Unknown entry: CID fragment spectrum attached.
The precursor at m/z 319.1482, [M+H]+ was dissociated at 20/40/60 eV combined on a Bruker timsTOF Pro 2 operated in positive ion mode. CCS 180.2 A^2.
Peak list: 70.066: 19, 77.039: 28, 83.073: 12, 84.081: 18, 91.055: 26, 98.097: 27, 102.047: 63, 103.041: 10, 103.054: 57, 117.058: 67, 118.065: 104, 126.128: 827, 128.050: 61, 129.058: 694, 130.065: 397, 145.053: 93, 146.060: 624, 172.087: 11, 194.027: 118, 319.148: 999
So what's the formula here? C17H22N2O2S
Known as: 5-[(3-propylpiperidin-1-yl)sulfonyl]isoquinoline
Best-matching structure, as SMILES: CCCC1CCCN(S(=O)(=O)c2cccc3cnccc23)C1
